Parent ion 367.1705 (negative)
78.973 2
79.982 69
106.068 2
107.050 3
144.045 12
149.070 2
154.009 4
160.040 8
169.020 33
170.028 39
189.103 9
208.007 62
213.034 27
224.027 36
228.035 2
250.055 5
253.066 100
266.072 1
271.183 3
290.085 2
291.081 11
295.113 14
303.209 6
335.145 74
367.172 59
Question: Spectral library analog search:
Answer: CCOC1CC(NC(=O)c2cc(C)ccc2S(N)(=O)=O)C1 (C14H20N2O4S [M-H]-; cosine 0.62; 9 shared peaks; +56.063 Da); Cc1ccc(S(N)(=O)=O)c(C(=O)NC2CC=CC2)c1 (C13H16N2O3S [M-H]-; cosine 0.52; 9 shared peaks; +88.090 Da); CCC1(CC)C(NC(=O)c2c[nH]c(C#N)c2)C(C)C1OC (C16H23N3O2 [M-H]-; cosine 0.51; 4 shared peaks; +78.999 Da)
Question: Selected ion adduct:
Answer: [M-H]-
Question: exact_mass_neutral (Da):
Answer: 368.1770
Question: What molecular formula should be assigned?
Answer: C18H28N2O4S
Question: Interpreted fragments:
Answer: 335.145 C17H23N2O3S-, 253.066 C11H13N2O3S-, 79.982 H2NO2S-
Question: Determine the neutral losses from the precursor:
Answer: CH4O (methanol) to 335.145
Question: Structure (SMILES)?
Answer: O=S(N)(=O)c1ccc(C)cc1C(=O)NC1C(C)C(OC)C1(CC)CC
Question: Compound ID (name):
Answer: N-(2,2-diethyl-3-methoxy-4-methylcyclobutyl)-5-methyl-2-sulfamoylbenzamide
Question: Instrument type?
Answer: Bruker timsTOF Pro 2
Question: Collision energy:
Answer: 40 eV
Question: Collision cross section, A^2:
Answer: 198.8
